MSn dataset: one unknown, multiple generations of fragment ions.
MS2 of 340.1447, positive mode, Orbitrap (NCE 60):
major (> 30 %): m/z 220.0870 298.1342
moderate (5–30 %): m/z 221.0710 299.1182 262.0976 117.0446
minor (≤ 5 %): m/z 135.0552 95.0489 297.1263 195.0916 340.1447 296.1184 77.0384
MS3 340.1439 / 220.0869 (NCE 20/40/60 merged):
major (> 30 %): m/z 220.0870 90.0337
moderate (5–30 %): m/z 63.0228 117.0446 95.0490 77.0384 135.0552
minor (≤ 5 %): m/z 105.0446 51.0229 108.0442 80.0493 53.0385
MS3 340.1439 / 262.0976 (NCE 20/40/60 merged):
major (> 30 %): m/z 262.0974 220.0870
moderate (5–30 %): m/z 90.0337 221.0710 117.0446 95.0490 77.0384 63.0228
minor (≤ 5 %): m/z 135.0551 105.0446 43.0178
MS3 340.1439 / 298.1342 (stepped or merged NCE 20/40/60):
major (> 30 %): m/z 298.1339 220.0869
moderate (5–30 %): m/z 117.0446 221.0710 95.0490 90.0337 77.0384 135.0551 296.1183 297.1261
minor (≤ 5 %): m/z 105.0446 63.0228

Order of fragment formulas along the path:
C22H18N3O+, minus C8H8O gives C14H10N3+
C22H18N3O+, minus C6H6 gives C16H12N3O+
C22H18N3O+, minus C2H2O gives C20H16N3+
adduct	[M+H]+
formula	C22H17N3O
smiles	CC(=O)Nc1ccc2nc(-c3ccccc3)c(-c3ccccc3)nc2c1
